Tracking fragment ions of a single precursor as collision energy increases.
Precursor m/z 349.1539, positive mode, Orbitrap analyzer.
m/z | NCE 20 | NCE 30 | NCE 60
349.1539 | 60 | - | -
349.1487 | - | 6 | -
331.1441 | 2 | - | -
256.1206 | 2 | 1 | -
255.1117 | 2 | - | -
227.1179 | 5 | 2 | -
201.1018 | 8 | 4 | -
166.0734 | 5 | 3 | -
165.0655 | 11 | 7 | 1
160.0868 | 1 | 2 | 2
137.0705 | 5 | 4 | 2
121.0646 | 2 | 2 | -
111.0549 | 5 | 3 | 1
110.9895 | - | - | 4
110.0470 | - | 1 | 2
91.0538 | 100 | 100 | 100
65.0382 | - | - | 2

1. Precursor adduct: [M+H]+
2. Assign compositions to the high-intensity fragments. 165.0655 C8H9N2O2+; 91.0538 C7H7+
3. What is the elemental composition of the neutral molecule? C21H20N2O3
4. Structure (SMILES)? CC(Oc1ccccc1)C(=O)Nc1ncccc1OCc1ccccc1
5. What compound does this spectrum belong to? N-[3-(benzyloxy)-2-pyridinyl]-2-phenoxypropanamide
